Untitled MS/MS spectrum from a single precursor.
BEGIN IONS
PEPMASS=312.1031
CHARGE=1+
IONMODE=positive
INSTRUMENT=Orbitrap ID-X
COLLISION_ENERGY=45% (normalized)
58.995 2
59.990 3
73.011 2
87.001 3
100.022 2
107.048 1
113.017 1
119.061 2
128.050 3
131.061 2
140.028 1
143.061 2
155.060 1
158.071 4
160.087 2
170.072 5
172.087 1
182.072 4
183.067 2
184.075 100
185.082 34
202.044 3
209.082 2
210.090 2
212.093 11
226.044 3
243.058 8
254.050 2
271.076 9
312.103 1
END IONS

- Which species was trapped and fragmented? [M+H]+
- MolecularFormula: C14H13N7S
- What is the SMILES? c1cccc(-n2ncc(-c3nnc4n3N=C(C)CS4)c2N)c1
